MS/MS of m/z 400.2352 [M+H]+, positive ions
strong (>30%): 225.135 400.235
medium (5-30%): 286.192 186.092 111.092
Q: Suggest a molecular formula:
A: C21H29N5O3
Q: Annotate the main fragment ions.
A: 286.192 C17H24N3O+, 225.135 C10H17N4O2+, 186.092 C12H12NO+, 111.092 C6H11N2+
Q: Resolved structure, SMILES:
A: COCc1noc(CN2CCN(CC(=O)N3c4ccccc4CCC3C)CC2)n1
Q: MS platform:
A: Bruker timsTOF Pro 2
Q: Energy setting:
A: 20 eV
Q: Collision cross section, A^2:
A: 200.7
